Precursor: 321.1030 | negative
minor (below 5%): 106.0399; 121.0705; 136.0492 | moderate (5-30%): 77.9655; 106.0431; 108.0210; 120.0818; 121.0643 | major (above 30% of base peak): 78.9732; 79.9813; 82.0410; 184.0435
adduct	[M-H]-
candidate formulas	C14H18N4O3S (+1.0 ppm), C12H20F2N4S2 (+1.6 ppm), C10H20F2O9 (+8.5 ppm); 60 CHNOPSFCl formulas within 10 ppm
formula	C14H18N4O3S
groups	amide, sulfonamide, benzene ring, imidazole
smiles	CCc1ccccc1S(=O)(=O)NCCC(=O)Nc1ncc[nH]1
instrument	Bruker timsTOF Pro 2
collision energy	60 eV
ccs	239.6
